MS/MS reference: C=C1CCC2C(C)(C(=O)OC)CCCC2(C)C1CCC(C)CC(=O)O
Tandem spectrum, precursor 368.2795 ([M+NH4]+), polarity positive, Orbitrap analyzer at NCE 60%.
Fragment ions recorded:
55.0541 35
69.0697 39
81.0696 49
93.0697 60
95.0853 44
107.0853 44
121.1011 100
149.1324 33
